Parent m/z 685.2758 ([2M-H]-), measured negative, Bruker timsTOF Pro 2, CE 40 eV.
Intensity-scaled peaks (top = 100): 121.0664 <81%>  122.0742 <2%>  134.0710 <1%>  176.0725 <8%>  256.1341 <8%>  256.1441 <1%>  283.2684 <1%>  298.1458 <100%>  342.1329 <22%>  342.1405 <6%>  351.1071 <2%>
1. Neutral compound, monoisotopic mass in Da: 343.1420
2. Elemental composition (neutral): C19H21NO5
3. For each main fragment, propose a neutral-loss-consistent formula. 342.1329 C19H20NO5-, 298.1458 C18H20NO3-, 121.0664 C8H9O-
4. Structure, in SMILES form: O(c1c(C)cccc1C)C1CCN(C(=O)c2ccc(C(=O)O)o2)CC1
5. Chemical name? 5-[4-(2,6-dimethylphenoxy)piperidine-1-carbonyl]furan-2-carboxylic acid
